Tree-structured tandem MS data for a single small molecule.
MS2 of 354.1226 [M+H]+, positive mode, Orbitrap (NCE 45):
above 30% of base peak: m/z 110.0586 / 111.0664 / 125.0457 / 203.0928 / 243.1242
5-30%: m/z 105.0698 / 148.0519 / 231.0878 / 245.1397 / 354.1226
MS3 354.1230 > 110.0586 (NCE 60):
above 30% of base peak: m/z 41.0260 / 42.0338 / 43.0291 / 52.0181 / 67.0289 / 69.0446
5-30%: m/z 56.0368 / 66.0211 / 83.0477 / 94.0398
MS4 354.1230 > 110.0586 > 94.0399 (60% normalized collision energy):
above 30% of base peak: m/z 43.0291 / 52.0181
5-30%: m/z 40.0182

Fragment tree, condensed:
C14H20N5O4S+ -(C10H14NO4S)-> C4H6N4+ -(H2N)-> C4H4N3+
{"formula": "C14H19N5O4S", "smiles": "COc1cc(C(C)C)c(Oc2cnc(N)nc2N)cc1S(N)(=O)=O", "name": "Gefapixant"}
